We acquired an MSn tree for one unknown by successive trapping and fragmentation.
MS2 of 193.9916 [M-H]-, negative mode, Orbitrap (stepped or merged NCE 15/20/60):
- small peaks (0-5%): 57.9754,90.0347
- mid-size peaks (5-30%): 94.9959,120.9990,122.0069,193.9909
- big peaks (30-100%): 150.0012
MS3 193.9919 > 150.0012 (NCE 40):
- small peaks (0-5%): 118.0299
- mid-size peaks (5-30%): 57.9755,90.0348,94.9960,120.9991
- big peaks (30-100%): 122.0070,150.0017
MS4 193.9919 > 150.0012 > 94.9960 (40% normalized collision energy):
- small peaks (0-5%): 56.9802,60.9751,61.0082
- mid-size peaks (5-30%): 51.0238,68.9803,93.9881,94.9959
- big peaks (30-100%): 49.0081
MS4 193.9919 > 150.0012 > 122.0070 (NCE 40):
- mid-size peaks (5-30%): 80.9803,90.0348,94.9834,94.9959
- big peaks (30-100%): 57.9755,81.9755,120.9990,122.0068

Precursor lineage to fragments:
C8H4NO3S- -(CO2)-> C7H4NOS- -(C2HNO)-> C5H3S-
C8H4NO3S- -(CO2)-> C7H4NOS- -(CO)-> C6H4NS-
FORMULA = C8H5NO3S
SMILES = O=C(O)c1cc2ccsc2c(=O)[nH]1
